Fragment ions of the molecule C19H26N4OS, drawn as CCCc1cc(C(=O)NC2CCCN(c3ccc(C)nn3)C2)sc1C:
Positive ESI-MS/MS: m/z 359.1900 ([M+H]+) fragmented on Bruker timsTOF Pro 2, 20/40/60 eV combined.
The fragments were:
+++ 30-100%	167.053 [C9H11OS+] / 359.191 [C19H27N4OS+]
++ 5-30%	176.119 [C10H14N3+] / 122.072 [C6H8N3+] / 148.087 [C8H10N3+] / 219.124 [C11H15N4O+]
CCS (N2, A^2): 192.3
